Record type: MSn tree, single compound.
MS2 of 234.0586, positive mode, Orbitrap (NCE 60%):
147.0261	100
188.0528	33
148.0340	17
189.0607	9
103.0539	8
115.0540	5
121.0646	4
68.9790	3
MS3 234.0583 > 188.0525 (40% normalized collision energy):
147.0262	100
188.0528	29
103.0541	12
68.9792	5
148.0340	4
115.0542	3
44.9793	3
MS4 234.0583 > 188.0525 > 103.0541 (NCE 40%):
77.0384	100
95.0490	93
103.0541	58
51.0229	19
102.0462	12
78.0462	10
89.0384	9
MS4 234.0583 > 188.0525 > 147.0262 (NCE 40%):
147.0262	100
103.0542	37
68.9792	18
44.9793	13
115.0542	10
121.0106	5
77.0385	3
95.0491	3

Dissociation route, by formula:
C12H12NO2S+ -(CH2O2)-> C11H10NS+ -(C3H3NS)-> C8H7+
C12H12NO2S+ -(CH2O2)-> C11H10NS+ -(C2H3N)-> C9H7S+
- The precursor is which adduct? [M+H]+
- Predicted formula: C12H11NO2S
- Structure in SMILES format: Cc1nc(-c2ccc(CC(=O)O)cc2)cs1
